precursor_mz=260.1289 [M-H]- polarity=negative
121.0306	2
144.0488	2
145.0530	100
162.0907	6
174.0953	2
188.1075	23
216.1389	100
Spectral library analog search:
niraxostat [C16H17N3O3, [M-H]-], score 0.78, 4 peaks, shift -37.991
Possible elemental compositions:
C15H19NO3 (-1.2 ppm), C9H20N5O2P (+2.7 ppm), C8H16FN7O2 (+4.7 ppm); 10 CHNOPSFCl formulas within 10 ppm
Elemental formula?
C15H19NO3
Which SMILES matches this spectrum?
CC(C)N(C(=O)c1cccc(C(=O)O)c1)C1CCC1
What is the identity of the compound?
3-[cyclobutyl(propan-2-yl)carbamoyl]benzoic acid
MS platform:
Bruker timsTOF Pro 2
Which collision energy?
40 eV
CCS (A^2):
179.9
